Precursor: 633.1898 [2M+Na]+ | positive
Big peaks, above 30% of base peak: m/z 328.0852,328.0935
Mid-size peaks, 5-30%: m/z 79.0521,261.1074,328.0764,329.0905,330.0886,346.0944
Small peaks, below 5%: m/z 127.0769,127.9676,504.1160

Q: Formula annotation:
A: C15H16FN3OS
Q: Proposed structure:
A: CCCN1CCN(C(=O)c2cscn2)c2cc(F)ccc21
Q: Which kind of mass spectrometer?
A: Bruker timsTOF Pro 2
Q: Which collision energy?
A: 60 eV
Q: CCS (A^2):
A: 259.0
